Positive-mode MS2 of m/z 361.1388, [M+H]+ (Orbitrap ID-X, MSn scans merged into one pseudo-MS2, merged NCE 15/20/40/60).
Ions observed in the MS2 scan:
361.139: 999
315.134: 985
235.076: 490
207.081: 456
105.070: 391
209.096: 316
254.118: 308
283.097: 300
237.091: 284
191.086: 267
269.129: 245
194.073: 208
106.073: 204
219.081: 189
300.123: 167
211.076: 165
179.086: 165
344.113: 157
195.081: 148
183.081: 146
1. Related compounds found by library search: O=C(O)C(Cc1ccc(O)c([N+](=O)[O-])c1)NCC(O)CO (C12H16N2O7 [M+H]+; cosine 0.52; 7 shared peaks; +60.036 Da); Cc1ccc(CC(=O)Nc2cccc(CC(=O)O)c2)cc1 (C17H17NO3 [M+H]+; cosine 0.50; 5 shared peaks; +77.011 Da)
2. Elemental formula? C18H20N2O6
3. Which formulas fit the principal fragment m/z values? 315.134 C17H19N2O4+; 300.123 C17H18NO4+; 283.097 C17H15O4+; 269.129 C16H17N2O2+; 254.118 C16H16NO2+; 237.091 C16H13O2+; 235.076 C16H11O2+; 194.073 C14H10O+
4. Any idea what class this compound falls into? Organic acids and derivatives > Carboxylic acids and derivatives > Amino acids, peptides, and analogues
5. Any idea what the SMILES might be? NC(Cc1ccc(O)c(-c2cc(CC(N)C(=O)O)ccc2O)c1)C(=O)O
6. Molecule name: L,L-dityrosine
